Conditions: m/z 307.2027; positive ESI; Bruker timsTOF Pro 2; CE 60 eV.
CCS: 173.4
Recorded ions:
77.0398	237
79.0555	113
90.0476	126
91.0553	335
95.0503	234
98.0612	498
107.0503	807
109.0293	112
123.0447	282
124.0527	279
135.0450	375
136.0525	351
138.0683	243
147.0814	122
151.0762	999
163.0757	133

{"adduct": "[M+H]+", "formula": "C17H26N2O3", "smiles": "COc1ccc(C(C)(C)CNC(=O)N2CCCC2)cc1OC"}
